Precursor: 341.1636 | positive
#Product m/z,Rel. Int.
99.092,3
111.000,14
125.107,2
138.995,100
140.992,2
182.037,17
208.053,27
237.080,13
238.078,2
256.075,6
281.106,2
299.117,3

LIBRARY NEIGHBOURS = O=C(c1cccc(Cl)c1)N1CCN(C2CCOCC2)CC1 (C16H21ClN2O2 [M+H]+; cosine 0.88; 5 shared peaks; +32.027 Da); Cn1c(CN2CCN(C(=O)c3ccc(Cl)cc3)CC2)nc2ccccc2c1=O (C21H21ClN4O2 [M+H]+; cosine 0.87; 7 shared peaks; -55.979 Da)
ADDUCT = [M+H]+
NEUTRAL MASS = 340.1554
CANDIDATE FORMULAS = C14H26ClFN2O4 (-0.6 ppm), C17H25ClN2O3 (+2.8 ppm), C14H29ClN2O3S (-7.1 ppm), C14H25FO8 (+8.8 ppm); 49 CHNOPSFCl formulas within 10 ppm
FORMULA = C17H25ClN2O3
FRAGMENTS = 208.053 C11H11ClNO+, 182.037 C9H9ClNO+, 138.995 C7H4ClO+
SMILES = CC(C)OCC(O)CN1CCN(C(=O)c2cccc(Cl)c2)CC1
INSTRUMENT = Bruker timsTOF Pro 2
COLLISION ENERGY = 40 eV
CCS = 186.6
